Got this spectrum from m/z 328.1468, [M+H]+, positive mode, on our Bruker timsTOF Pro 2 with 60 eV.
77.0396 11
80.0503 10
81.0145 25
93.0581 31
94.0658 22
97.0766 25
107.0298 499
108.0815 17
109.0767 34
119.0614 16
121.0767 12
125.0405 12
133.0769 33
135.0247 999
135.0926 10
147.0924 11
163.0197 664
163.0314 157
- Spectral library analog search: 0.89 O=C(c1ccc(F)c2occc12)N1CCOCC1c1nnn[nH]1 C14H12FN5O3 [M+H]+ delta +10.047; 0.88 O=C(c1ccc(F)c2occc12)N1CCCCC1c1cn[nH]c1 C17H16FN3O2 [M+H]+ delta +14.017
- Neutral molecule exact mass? 327.1383
- Formula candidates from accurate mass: C10H20ClF2N7O (+2.8 ppm), C18H18FN3O2 (+3.7 ppm), C13H19ClFN7 (+6.3 ppm); 41 CHNOPSFCl formulas within 10 ppm
- What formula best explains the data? C18H18FN3O2
- Substructure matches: amide, benzene ring, pyrrolidine, furan, pyrazole, aryl fluoride
- Structure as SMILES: Cc1nn(C)cc1C1CCCN1C(=O)c1ccc(F)c2occc12
- Which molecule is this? 4-[1-(7-fluoro-1-benzofuran-4-carbonyl)pyrrolidin-2-yl]-1,3-dimethyl-1H-pyrazole
